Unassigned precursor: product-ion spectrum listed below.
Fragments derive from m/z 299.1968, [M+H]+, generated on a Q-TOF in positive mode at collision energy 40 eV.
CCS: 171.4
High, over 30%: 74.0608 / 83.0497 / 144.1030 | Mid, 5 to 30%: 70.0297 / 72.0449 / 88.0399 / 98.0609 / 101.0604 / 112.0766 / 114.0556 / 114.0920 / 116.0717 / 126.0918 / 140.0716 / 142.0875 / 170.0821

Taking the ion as [M+H]+, the neutral mass is 299.1968 - 1.0073 = 298.1895 Da.
Candidate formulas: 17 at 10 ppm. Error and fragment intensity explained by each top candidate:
C15H26N2O4 +0.9 ppm, 100%
C8H26N8O2S -1.4 ppm, 51%
C9H27N6O3P +4.4 ppm, 45%
C13H23FN6O -7.4 ppm, 53%
C11H22N8O2 +9.9 ppm, 100%
Both C15H26N2O4 and C11H22N8O2 annotate the same product ions, yet the formula is C15H26N2O4 (+0.9 ppm, RDBE 4).
With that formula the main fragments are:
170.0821 C8H12NO3+, loss of C7H15NO
144.1030 C7H14NO2+, loss of C8H13NO2
101.0604 C5H9O2+, loss of C10H18N2O2
83.0497 C5H7O+, loss of C10H20N2O3
74.0608 C3H8NO+, loss of C12H19NO3
Answer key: N-[(1s,3s)-3-(propan-2-yloxy)cyclobutyl]-2,6-dioxa-9-azaspiro[4.5]decane-9-carboxamide (C15H26N2O4); SMILES CC(C)OC1CC(NC(=O)N2CCOC3(CCOC3)C2)C1
